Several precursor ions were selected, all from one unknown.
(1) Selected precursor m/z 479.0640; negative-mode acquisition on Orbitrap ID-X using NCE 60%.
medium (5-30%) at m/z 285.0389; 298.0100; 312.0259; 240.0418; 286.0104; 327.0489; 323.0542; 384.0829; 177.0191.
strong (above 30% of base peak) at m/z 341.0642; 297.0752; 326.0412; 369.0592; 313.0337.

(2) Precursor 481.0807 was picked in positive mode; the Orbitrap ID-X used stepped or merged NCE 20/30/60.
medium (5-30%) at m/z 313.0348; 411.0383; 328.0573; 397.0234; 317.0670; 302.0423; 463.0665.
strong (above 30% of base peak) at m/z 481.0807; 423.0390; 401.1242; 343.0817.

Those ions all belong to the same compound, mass 480.0713 from 479.0640 as [M-H]-, 480.0734 from 481.0807 as [M+H]+.
Formula	C21H20O11S
Fragments	from the [M+H]+ precursor, 423.0390 C18H15O10S+; 411.0383 C17H15O10S+; 401.1242 C21H21O8+; 343.0817 C18H15O7+; 328.0573 C17H12O7+
Smiles	O1c2c(c(O)c3c(=O)c4c(OC)c(OS(=O)(=O)O)ccc4oc3c2OC)C2CCCC1(C)O2
